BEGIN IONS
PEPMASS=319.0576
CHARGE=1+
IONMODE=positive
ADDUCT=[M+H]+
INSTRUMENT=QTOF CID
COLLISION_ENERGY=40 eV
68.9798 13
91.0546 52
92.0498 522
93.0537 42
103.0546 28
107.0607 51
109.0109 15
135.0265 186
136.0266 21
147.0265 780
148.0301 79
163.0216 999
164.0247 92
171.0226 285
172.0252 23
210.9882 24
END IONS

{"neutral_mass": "318.0497", "precursor_ion": "C15H15N2O2S2+", "fragments": "171.0226 C6H7N2O2S+; 147.0265 C9H7S+; 135.0265 C8H7S+; 107.0607 C6H7N2+; 92.0498 C6H6N+", "formula": "C15H14N2O2S2", "rdbe": "10", "groups": "sulfonamide; benzene ring; pyridine; thiophene", "smiles": "Cc1sc2ccccc2c1S(=O)(=O)NCc1ccccn1", "name": "2-methyl-N-[(pyridin-2-yl)methyl]-1-benzothiophene-3-sulfonamide"}
